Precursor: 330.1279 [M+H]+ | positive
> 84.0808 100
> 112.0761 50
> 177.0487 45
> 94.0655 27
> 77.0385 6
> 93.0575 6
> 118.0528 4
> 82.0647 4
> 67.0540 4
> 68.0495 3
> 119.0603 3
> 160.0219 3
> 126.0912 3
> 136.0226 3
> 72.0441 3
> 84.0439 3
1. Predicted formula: C17H19N3O2S
2. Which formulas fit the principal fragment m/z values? 177.0487 C9H9N2S+, 112.0761 C6H10NO+, 84.0808 C5H10N+
3. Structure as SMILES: CC(=O)N1CCC(C(=O)Nc2cccc(-c3nccs3)c2)CC1
4. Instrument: Bruker timsTOF Pro 2
5. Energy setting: 60 eV
6. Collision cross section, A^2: 169.3
